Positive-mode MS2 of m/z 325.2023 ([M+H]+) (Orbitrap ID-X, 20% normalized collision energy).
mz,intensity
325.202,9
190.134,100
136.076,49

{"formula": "C19H24N4O", "smiles": "c12cccnc1CN(C(=O)c1cc[nH]c1C(C)C)CC1CCCN21"}
